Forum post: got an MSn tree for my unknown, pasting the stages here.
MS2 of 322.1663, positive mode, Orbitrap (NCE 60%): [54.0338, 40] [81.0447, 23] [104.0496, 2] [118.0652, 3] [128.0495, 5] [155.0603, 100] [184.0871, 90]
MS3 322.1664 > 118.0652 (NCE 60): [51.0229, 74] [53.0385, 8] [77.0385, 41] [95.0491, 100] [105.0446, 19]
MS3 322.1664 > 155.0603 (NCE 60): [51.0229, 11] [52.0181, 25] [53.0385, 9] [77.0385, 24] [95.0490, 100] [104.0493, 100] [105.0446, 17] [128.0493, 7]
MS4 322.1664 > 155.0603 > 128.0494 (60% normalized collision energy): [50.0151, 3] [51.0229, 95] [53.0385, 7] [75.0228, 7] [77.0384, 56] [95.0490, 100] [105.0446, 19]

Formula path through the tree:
C18H20N5O+ -(C8H13N3O)-> C10H7N2+ -(CHN)-> C9H6N+
Question: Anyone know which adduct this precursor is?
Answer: [M+H]+
Question: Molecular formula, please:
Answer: C18H19N5O
Question: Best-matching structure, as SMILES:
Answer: COC1(c2ccnn2C)CN(c2ccnc(-c3ccccc3)n2)C1
